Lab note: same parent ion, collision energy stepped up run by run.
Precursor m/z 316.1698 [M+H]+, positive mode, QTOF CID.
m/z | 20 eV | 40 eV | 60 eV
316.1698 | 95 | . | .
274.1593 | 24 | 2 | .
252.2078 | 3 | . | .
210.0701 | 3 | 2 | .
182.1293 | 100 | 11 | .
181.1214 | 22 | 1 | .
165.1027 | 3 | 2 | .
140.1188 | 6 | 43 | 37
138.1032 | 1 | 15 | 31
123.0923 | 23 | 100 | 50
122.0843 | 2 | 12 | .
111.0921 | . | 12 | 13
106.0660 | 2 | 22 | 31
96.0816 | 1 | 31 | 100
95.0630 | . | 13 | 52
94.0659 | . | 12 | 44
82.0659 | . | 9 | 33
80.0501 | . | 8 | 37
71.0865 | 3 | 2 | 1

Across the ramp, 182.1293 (C9H16N3O+) is the base peak at the low end and 96.0816 (C6H10N+) at the high end.
{"fragments": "274.1593 C12H24N3O2S+, 182.1293 C9H16N3O+, 140.1188 C7H14N3+, 138.1032 C7H12N3+, 123.0923 C7H11N2+, 122.0843 C7H10N2+, 111.0921 C6H11N2+, 96.0816 C6H10N+", "formula": "C14H25N3O3S", "smiles": "CCC(C)CS(=O)(=O)N1CCCC(Cc2noc(C)n2)C1"}
